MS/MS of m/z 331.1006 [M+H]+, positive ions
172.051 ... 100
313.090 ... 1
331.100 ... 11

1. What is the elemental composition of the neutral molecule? C16H12F2N4O2
2. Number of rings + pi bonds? 12
3. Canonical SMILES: O=C(Nc1ccc(OC(F)F)cc1)c1cnn(-c2ccccc2)n1
4. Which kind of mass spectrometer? Bruker timsTOF Pro 2
5. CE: 20 eV
6. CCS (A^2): 178.5
